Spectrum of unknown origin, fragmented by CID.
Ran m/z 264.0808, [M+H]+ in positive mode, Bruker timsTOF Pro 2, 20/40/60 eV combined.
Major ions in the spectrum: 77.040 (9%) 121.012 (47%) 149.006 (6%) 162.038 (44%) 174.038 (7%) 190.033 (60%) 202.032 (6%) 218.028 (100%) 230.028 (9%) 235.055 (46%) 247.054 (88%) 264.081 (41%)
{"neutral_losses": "H3N (ammonia) to 247.054", "formula": "C12H13N3O2S", "smiles": "NCCc1nc(-c2ccc(O)c(C(N)=O)c2)cs1", "name": "5-[2-(2-aminoethyl)-1,3-thiazol-4-yl]-2-hydroxybenzamide"}
